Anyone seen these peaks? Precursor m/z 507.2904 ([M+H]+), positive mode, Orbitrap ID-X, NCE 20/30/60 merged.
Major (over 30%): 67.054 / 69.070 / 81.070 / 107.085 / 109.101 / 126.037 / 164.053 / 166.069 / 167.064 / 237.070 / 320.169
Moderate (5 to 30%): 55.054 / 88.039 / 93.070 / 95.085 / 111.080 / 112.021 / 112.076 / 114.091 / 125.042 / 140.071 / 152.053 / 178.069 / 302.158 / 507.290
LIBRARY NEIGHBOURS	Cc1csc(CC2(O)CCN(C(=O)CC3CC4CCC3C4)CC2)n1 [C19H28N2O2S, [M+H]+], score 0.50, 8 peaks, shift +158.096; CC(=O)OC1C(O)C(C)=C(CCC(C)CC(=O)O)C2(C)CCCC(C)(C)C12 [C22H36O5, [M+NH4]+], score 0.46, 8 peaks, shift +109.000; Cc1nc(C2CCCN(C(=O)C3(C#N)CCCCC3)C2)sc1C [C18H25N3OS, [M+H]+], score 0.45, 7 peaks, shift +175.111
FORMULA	C27H42N2O5S
PRECURSOR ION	C27H43N2O5S+
FRAGMENTS	126.037 C6H8NS+
RDBE	8
CLASS	Epothilones and analogues
NAME	Ixabepilone
SMILES	CC1C(=O)C(C)(C)C(O)CC(=O)NC(C(C)=Cc2csc(C)n2)CC2OC2(C)CCCC(C)C1O
